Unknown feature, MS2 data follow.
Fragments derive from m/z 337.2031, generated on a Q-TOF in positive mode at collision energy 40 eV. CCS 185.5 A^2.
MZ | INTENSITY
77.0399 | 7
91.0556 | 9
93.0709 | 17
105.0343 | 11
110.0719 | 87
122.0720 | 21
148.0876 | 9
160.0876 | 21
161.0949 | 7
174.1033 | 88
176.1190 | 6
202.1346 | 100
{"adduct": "[M+H]+", "precursor_ion": "C20H25N4O+", "fragments": "202.1346 C12H16N3+; 174.1033 C10H12N3+; 110.0719 C5H8N3+", "formula": "C20H24N4O", "groups": "amide, aniline nitrogen, benzene ring, piperidine, pyrrolidine, pyrimidine", "smiles": "CN(C(=O)c1ccccc1)C1CC2CCC(C1)N2c1nccc(C)n1"}
